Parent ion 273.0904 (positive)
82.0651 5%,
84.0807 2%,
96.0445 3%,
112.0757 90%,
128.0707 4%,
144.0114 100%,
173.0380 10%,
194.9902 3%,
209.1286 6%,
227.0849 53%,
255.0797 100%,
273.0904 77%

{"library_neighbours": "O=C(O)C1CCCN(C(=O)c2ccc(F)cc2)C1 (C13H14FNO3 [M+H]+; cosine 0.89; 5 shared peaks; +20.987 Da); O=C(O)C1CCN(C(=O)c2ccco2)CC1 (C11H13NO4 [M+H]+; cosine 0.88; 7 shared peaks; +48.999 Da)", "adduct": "[M+H]+", "formula": "C11H16N2O4S", "smiles": "Cn1ccc(S(=O)(=O)N2CCC(C(=O)O)CC2)c1", "instrument": "Orbitrap ID-X", "collision_energy": "15% (normalized)"}
